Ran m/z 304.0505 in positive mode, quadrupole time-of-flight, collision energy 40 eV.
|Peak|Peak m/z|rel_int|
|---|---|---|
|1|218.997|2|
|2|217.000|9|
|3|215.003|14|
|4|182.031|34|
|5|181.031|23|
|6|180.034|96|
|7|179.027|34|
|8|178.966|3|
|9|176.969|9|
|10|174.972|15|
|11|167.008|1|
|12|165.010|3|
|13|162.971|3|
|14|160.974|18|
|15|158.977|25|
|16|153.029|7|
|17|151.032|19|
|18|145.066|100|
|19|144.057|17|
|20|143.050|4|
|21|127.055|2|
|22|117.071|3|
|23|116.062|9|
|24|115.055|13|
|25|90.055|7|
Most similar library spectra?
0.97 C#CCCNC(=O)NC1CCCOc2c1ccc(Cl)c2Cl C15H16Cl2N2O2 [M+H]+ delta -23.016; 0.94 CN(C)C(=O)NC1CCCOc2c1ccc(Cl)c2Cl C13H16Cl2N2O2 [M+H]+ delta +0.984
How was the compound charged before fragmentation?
[M+H]+
What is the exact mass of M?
303.0429
What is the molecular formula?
C13H15Cl2NO3
Any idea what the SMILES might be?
COCC(=O)NC1CCCOc2c1ccc(Cl)c2Cl
